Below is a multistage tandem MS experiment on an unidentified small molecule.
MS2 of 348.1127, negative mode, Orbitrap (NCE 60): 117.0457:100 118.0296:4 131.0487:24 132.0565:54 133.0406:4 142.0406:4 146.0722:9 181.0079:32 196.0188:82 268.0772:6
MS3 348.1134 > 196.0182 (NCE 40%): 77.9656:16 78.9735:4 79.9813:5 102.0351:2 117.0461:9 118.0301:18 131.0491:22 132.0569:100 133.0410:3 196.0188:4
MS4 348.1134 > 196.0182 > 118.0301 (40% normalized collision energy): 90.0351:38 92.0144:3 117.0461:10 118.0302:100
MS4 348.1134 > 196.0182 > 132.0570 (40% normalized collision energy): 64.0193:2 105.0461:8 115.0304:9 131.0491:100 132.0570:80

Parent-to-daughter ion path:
C15H18N5O3S- -(C8H12N2O)-> C7H6N3O2S-
ADDUCT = [M-H]-
FORMULA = C15H19N5O3S
SMILES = CC(C)(O)CNS(=O)(=O)c1ccc(C#N)cc1NCc1ccn[nH]1
